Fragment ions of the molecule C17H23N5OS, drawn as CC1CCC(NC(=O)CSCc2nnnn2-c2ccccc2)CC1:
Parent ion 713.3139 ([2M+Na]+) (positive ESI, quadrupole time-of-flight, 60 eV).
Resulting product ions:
m/z: 134.095; 177.113; 200.109; 208.075; 249.103; 368.152
rel. int.: 0.04; 0.27; 0.02; 0.05; 0.15; 1.00
ann: C7H13NNa+; -; -; -; -; C17H23N5NaOS+
